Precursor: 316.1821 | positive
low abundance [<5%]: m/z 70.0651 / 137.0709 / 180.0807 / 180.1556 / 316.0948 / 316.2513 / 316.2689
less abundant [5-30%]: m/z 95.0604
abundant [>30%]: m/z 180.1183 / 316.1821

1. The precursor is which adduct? [M+H]+
2. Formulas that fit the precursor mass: C18H22FN3O (+0.4 ppm), C9H25N5O7 (-1.8 ppm), C15H23F2N3O2 (-3.2 ppm), C13H22F5N3 (+4.6 ppm); 10 CHNOPSFCl formulas within 5 ppm
3. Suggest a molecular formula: C18H22FN3O
4. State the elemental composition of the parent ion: C18H23FN3O+
5. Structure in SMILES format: C(=O)(CCc1cnn(C)c1)N1CCCC1Cc1cccc(F)c1
6. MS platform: Orbitrap ID-X
7. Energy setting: 20% (normalized)
